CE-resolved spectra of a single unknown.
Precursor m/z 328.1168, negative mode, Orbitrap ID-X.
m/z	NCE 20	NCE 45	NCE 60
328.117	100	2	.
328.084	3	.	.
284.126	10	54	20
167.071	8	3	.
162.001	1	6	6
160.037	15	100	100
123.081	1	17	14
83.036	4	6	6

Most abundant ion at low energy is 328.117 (C16H17F3NO3-); at high energy it is 160.037 (C7H5F3N-).
Adduct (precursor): [M-H]-. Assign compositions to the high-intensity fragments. 284.126 C15H17F3NO-; 160.037 C7H5F3N-; 123.081 C8H11O-. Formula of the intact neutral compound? C16H18F3NO3. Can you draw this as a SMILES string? O=C(O)CC1(CC(=O)Nc2ccc(C(F)(F)F)cc2)CCCC1.
